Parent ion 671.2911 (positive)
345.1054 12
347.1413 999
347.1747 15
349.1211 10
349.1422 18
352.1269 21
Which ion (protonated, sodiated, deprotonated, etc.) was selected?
[2M+Na]+
So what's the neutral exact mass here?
324.1508
What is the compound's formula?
C16H24N2O3S
MS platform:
Bruker timsTOF Pro 2
Energy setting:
40 eV
Collision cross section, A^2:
244.2
